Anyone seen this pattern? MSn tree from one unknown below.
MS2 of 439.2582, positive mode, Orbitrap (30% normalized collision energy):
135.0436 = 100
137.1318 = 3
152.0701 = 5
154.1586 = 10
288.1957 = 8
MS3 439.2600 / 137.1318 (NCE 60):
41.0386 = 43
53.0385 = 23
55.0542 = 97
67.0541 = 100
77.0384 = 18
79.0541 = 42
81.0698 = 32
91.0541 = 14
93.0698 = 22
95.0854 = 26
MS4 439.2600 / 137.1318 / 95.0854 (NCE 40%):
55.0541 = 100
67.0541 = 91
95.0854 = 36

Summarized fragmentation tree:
C26H35N2O4+, minus C16H18N2O4 gives C10H17+, minus C3H6 gives C7H11+
Adduct	[M+H]+
Formula	C26H34N2O4
Smiles	COc1ccc(C(=O)NCC2(C)CC(NC(=O)c3ccc(OC)cc3)CC(C)(C)C2)cc1
